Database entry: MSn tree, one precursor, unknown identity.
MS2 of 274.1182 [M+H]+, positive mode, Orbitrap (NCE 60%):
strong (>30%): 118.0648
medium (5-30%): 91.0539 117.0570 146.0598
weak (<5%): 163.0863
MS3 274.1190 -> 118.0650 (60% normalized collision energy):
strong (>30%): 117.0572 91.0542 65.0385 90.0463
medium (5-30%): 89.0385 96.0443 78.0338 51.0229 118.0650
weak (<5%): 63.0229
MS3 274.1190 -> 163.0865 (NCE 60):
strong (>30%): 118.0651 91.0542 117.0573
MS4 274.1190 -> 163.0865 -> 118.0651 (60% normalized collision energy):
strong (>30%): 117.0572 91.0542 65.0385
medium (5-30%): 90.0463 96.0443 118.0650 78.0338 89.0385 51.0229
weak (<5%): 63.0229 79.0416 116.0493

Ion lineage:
C14H16N3O3+ -(C6H8N2O3)-> C8H8N+
C14H16N3O3+ -(C5H5NO2)-> C9H11N2O+ -(CH3NO)-> C8H8N+
Formula	C14H15N3O3
Smiles	O=C1CCC(NC(=O)C2CCc3cccnc32)C(=O)N1
